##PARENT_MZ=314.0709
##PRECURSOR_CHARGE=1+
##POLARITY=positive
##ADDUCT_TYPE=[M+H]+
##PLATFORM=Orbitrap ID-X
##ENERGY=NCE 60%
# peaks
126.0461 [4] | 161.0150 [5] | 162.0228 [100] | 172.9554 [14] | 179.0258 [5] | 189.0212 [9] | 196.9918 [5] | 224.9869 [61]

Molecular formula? C15H17Cl2NO2. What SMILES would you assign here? CC(C)(CO)NCc1ccc(-c2ccc(Cl)cc2Cl)o1. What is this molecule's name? 2-({[5-(2,4-dichlorophenyl)furan-2-yl]methyl}amino)-2-methylpropan-1-ol.
